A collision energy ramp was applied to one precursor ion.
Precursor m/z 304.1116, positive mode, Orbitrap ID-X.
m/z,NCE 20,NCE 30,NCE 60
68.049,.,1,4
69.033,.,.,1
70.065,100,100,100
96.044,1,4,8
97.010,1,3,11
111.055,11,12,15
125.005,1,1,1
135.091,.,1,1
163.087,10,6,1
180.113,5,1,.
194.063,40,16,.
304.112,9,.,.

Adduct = [M+H]+
Fragments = 194.063 C10H12NOS+, 111.055 C5H7N2O+, 97.010 C5H5S+, 70.065 C4H8N+
Formula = C15H17N3O2S
Smiles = C1(Oc2ccc(C)nn2)CCN(C(=O)Cc2cccs2)C1
